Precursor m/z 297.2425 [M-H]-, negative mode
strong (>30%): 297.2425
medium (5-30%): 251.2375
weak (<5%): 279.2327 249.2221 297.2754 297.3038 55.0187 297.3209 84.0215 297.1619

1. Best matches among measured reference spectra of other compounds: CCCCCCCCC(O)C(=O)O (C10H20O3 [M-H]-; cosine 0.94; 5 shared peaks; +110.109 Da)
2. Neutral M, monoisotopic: 298.2508
3. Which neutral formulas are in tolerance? C18H34O3 (-3.4 ppm)
4. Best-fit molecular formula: C18H34O3
5. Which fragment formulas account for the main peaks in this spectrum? 279.2327 C18H31O2-, 251.2375 C17H31O-, 249.2221 C17H29O-
6. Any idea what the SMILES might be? CCCCCCCCC=CCCCCCCC(O)C(=O)O
7. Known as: 2-hydroxyoleic acid
8. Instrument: Orbitrap ID-X, MSn scans merged into one pseudo-MS2
9. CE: stepped or merged NCE 20/40/45/60
